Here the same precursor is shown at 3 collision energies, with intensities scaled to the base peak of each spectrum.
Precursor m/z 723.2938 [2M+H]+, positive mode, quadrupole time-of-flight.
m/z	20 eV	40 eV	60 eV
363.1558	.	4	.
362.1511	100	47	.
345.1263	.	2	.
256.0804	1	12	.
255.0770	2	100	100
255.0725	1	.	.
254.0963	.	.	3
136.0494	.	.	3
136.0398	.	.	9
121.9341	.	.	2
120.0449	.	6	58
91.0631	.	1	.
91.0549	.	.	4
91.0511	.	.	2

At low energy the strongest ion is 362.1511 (C21H20N3O3+), but at high energy 255.0770 (C14H11N2O3+) outgrows it.
Fragments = 362.1511 C21H20N3O3+, 255.0770 C14H11N2O3+, 120.0449 C7H6NO+
Formula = C21H19N3O3
Smiles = Cc1cc(=O)[nH]cc1C(=O)Nc1ccc(C(=O)NCc2ccccc2)cc1
Name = N-[4-(benzylcarbamoyl)phenyl]-4-methyl-6-oxo-1,6-dihydropyridine-3-carboxamide
